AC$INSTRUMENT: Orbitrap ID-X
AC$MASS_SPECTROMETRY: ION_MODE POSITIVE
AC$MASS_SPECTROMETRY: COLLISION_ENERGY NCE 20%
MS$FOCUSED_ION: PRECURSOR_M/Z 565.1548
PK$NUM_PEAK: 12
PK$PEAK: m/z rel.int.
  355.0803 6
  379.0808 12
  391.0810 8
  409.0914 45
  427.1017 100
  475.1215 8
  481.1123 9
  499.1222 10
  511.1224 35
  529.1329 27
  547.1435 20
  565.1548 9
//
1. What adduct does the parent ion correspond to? [M+H]+
2. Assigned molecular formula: C26H28O14
3. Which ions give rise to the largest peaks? 547.1435 C26H27O13+, 529.1329 C26H25O12+, 511.1224 C26H23O11+, 499.1222 C25H23O11+, 481.1123 C25H21O10+, 427.1017 C22H19O9+, 409.0914 C22H17O8+, 379.0808 C21H15O7+
4. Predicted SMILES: O=c1cc(-c2ccc(O)cc2)oc2c(C3OC(CO)C(O)C(O)C3O)c(O)c(C3OCC(O)C(O)C3O)c(O)c12
5. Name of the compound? Vicenin-1
